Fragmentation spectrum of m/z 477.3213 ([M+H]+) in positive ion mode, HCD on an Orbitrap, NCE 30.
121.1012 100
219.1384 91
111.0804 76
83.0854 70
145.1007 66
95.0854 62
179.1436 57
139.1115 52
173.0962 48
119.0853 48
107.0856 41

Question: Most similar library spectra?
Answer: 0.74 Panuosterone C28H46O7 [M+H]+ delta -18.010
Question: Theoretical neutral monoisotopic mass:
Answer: 476.3138
Question: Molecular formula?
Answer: C28H44O6
Question: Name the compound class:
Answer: Bile acids, alcohols and derivatives
Question: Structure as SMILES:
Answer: C=C(CC(O)C(C)(O)C1CCC2(O)C3=CC(=O)C4CC(O)C(O)CC4(C)C3CCC12C)C(C)C
Question: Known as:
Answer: Ergosta-7,24(28)-dien-6-one, 2,3,14,20,22-pentahydroxy-, (2beta,3beta,5beta,22R)-
Question: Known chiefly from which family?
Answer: Polyporaceae
